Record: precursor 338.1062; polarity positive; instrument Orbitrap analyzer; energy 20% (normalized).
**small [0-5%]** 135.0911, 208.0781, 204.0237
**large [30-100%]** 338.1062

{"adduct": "[M+H]+", "formula": "C17H15N5OS", "smiles": "Cc1cc(C(=O)Nc2nc(-c3cccnc3)cs2)nc(C2CC2)n1"}
